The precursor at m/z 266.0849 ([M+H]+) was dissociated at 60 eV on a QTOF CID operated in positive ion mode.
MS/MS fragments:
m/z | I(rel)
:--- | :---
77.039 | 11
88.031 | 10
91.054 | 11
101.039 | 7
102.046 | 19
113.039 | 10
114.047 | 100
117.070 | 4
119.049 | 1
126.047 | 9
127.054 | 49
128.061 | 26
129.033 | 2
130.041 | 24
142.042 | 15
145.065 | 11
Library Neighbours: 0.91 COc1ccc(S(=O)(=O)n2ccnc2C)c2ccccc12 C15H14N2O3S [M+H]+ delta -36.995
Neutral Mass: 265.0773
Candidate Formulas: C13H15NO3S (+1.4 ppm), C14H8FN5 (+4.7 ppm), C10H13F2NO5 (+5.4 ppm); 20 CHNOPSFCl formulas within 10 ppm
Formula: C13H15NO3S
Groups: methoxy; sulfonamide; benzene ring
Smiles: COc1ccc(S(=O)(=O)N(C)C)c2ccccc12
